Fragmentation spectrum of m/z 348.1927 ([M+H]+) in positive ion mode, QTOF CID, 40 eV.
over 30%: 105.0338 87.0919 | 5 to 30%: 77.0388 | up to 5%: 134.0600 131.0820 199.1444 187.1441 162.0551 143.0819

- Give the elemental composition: C18H25N3O4
- SMILES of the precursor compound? CC(C)COC(=O)N1CCN(C(=O)CNC(=O)c2ccccc2)CC1
